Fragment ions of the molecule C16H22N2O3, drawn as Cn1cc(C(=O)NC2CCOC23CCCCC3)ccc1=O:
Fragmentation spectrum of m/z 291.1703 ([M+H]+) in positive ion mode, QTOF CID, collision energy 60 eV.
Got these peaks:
77.0372 3 C6H5+
80.0484 17 C5H6N+
82.0648 27 C5H8N+
92.0505 2 C6H6N+
95.0856 4 C7H11+
107.0610 3 C6H7N2+
108.0449 78 C6H6NO+
108.0537 17
109.0530 54 C6H7NO+
136.0399 5 C7H6NO2+
138.0562 16 C7H8NO2+
141.0686 14
153.0659 100 C7H9N2O2+
156.0811 14
160.0407 9 C9H6NO2+
164.0719 23 C9H10NO2+
167.0919 13
201.0629 8
Collision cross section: 179.2
